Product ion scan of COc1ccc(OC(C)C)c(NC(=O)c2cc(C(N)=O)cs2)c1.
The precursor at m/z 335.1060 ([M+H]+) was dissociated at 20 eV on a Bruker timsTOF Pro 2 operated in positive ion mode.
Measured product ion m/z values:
153.996, 1.00; 293.060, 0.68; 295.058, 0.05; 155.993, 0.05; 123.044, 0.04
Collision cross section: 180.2
